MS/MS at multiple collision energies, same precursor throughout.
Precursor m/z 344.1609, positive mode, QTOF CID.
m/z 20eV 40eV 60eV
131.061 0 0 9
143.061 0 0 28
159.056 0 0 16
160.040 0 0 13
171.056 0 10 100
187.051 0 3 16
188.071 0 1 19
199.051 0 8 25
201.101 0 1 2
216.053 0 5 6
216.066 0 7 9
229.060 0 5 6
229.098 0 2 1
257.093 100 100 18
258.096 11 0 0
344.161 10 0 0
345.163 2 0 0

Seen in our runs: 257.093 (C14H13N2O3+) tops the low-energy scan, 171.056 (C10H7N2O+) tops the high-energy scan.
Q: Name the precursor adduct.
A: [M+H]+
Q: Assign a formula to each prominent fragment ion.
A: 257.093 C14H13N2O3+; 199.051 C11H7N2O2+; 187.051 C10H7N2O2+; 171.056 C10H7N2O+; 159.056 C9H7N2O+; 143.061 C9H7N2+
Q: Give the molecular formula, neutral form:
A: C18H21N3O4
Q: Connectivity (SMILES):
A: Cn1cc(C(=O)N2CCOCC2)c(-c2ccc3c(c2)OCCCO3)n1
